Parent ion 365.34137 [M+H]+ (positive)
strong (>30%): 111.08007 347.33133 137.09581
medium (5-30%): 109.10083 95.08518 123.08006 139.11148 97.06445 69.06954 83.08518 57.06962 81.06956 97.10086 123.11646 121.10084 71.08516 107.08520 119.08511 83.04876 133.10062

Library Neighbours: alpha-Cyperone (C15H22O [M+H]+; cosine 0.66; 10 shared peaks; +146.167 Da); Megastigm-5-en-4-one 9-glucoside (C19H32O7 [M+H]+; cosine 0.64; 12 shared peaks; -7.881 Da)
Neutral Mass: 364.3341
Candidate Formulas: C24H44O2 (-0.1 ppm), C17H41FN6O (+4.1 ppm)
Formula: C24H44O2
Neutral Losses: H2O (water) to 347.33133
Diagnostic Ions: 69.06954 = prenyl cation, 57.06962 = butyl cation
Smiles: CC1=C(CCCCCCCCCCCCCCCO)C(C)(C)CCC1=O
Name: tCFA15
Instrument: Orbitrap ID-X
Collision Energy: NCE 30%
